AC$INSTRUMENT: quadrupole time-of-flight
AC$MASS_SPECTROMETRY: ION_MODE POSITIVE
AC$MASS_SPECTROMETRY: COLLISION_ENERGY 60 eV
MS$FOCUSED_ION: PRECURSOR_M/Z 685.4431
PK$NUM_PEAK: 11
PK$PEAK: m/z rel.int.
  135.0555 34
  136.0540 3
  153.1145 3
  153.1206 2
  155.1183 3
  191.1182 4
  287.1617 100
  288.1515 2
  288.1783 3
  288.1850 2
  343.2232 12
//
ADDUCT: [2M+H]+
FORMULA: C18H26N6O
PRECURSOR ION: C36H53N12O2+
FRAGMENTS: 343.2232 C18H27N6O+; 287.1617 C14H19N6O+; 191.1182 C11H15N2O+; 135.0555 C7H7N2O+
SMILES: CC(C)(C)n1nc(C(=O)Nc2nnc(C3CCCC3)[nH]2)cc1C1CC1
